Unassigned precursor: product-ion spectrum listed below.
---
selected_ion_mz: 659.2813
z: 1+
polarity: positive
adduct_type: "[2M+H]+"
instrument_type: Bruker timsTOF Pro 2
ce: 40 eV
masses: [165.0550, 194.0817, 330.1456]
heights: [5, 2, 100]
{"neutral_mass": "329.1376", "precursor_ion": "C34H39N6O8+", "formula": "C17H19N3O4", "smiles": "Cc1ncc(C(=O)N(C)Cc2ccc(OCC(=O)O)cc2)c(C)n1"}
